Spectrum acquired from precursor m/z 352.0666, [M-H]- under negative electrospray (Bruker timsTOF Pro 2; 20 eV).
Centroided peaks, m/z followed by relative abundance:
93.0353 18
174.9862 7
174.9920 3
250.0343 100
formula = C16H16FNO5S
fragments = 250.0343 C12H9FNO2S-
smiles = CC(O)CN(c1ccccc1)S(=O)(=O)c1ccc(F)c(C(=O)O)c1
name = 2-fluoro-5-[(2-hydroxypropyl)(phenyl)sulfamoyl]benzoic acid
